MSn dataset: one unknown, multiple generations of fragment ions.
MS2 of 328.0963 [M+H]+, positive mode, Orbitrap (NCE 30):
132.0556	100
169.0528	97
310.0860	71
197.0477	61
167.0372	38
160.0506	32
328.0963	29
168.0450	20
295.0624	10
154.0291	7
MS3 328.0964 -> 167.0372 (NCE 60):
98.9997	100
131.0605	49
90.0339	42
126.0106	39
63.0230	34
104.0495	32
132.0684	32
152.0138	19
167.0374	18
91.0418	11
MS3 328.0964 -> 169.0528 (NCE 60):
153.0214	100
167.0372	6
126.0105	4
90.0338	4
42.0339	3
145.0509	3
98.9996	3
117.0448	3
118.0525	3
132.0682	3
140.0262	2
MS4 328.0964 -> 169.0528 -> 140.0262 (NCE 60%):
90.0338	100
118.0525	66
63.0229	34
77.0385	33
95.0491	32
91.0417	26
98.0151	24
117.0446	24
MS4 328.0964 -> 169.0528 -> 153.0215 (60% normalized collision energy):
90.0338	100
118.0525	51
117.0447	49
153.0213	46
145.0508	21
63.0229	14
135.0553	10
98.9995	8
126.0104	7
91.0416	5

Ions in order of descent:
C16H15ClN5O+ -(C8H7N3O)-> C8H8ClN2+
C16H15ClN5O+ -(C8H5N3O)-> C8H10ClN2+ -(CH3N)-> C7H7ClN+
C16H15ClN5O+ -(C8H5N3O)-> C8H10ClN2+ -(CH4)-> C7H6ClN2+
Formula	C16H14ClN5O
Smiles	N(C)(C)c1c(Cl)cccc1NC(=O)c1nnc2ccccc2n1
